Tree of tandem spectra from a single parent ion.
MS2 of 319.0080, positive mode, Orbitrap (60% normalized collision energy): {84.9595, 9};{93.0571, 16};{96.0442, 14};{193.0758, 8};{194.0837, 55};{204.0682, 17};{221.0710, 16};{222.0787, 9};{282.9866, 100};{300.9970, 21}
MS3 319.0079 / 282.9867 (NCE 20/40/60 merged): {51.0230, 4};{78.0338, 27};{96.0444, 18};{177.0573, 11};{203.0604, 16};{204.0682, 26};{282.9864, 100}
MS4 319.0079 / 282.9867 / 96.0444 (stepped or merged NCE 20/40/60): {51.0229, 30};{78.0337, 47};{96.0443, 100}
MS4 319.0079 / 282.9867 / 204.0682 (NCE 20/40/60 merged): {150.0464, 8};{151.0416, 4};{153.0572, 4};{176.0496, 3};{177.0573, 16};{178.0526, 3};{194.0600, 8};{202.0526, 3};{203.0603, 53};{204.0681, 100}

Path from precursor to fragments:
C14H12BrN2O2+, minus H4O2 gives C14H8BrN2+, minus Br gives C14H8N2+
1. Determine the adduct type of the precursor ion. [M+H]+
2. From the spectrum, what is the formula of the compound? C14H11BrN2O2
3. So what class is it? Organoheterocyclic compounds > Indoles and derivatives > Indolines
4. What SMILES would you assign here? O=C1Nc2ccc(Br)cc2C1(O)Cc1ccccn1
